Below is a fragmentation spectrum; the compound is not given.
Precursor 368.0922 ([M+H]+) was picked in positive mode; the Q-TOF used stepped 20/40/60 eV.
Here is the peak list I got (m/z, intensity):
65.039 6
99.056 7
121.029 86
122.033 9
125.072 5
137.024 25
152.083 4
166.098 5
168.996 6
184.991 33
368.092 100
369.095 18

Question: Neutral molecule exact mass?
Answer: 367.0838
Question: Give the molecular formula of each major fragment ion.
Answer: 184.991 C7H5O4S+; 168.996 C7H5O3S+; 121.029 C7H5O2+; 99.056 C4H7N2O+; 65.039 C5H5+
Question: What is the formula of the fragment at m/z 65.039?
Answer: C5H5+
Question: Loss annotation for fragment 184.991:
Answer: C8H13N3O2
Question: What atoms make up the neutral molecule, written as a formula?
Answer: C15H17N3O6S
Question: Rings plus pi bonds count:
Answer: 9
Question: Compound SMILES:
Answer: CCc1nnc(C2CN(S(=O)(=O)c3ccc4c(c3)OCO4)CCO2)o1
